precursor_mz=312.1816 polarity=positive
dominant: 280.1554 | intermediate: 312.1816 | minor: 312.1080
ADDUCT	[M+H]+
FORMULA	C17H21N5O
PRECURSOR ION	C17H22N5O+
FRAGMENTS	280.1554 C16H18N5+
SMILES	CCC(CNc1cc(C)nc2ncnn12)(OC)c1ccccc1
INSTRUMENT	Orbitrap ID-X
COLLISION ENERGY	NCE 20
